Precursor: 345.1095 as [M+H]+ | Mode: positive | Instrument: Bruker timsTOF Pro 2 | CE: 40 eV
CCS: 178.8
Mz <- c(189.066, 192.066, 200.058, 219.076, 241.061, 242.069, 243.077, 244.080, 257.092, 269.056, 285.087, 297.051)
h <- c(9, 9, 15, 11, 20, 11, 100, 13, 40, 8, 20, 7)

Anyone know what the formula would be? C17H16N2O6
SMILES: COC(=O)c1ccc(Cc2nc3cc(OC)c(OC)cc3c(=O)[nH]2)o1
